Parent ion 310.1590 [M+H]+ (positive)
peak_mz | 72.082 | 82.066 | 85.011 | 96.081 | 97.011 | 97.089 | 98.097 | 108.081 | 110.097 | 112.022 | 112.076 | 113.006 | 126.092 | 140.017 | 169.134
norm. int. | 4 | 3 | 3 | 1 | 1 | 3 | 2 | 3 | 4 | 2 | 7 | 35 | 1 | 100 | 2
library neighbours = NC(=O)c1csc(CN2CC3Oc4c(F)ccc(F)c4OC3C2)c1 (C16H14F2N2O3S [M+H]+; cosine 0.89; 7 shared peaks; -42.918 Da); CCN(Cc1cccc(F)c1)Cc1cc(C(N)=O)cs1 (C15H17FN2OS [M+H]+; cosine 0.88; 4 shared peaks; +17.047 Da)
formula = C15H23N3O2S
name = 5-{[(4aS,8aR)-6-ethyl-octahydro-2H-pyrido[4,3-b][1,4]oxazin-4-yl]methyl}thiophene-3-carboxamide
smiles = CCN1CCC2OCCN(Cc3cc(C(N)=O)cs3)C2C1
instrument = Bruker timsTOF Pro 2
collision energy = 40 eV
ccs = 166.2
